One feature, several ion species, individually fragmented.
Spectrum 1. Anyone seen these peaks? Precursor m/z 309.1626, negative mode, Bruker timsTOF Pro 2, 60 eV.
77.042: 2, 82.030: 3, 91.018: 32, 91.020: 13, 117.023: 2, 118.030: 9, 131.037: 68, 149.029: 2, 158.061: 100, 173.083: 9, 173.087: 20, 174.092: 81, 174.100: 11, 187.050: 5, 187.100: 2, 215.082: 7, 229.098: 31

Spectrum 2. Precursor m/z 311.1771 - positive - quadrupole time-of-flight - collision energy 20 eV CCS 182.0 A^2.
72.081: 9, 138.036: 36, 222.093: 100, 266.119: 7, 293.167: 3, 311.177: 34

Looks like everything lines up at 310.1699 from 309.1626 as [M-H]-; 310.1698 from 311.1771 as [M+H]+ neutral.
Formula	C16H23FN2O3
Fragments	from the [M-H]- precursor, 229.098 C13H13N2O2-, 174.092 C11H12NO-, 173.083 C11H11NO-, 158.061 C10H8NO-, 131.037 C8H5NO-
Smiles	CCN(CCO)C(=O)c1ccc(NC(=O)CC(C)C)c(F)c1
